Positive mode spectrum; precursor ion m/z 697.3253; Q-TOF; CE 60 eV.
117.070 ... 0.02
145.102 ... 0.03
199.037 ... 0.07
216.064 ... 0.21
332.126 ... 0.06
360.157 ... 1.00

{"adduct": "[2M+Na]+", "formula": "C21H23NO3", "precursor_ion": "C42H46N2NaO6+", "fragments": "360.157 C21H23NNaO3+, 216.064 C10H11NNaO3+, 199.037 C10H8NaO3+", "smiles": "Cc1ccccc1C1(NC(=O)CCc2ccccc2C(=O)O)CCC1"}
